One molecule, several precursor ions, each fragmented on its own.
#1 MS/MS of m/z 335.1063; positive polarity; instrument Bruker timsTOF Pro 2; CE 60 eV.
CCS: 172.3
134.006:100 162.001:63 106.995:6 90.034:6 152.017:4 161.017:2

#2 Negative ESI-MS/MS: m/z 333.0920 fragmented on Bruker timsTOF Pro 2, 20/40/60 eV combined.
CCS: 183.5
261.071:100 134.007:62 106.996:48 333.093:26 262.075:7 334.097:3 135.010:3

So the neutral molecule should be 334.0990 from 335.1063 as [M+H]+; 334.0993 from 333.0920 as [M-H]-.
Question: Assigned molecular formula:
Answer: C16H18N2O4S
Question: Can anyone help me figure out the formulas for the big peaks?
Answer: from the [M-H]- precursor, 261.071 C13H13N2O2S-, 134.007 C7H4NS-
Question: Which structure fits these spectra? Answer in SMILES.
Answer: n1csc2cccc(C(=O)N(CCC(=O)O)C3CCOCC3)c12
